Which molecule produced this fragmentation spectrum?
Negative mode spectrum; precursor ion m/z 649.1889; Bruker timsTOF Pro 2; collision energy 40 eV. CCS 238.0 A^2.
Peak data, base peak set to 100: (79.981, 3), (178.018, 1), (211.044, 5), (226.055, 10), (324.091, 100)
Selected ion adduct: [2M-H]-
What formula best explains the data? C15H19NO5S
Structure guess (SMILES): C(=O)(O)C1CC(NS(=O)(=O)CCc2ccc3c(c2)CCO3)C1
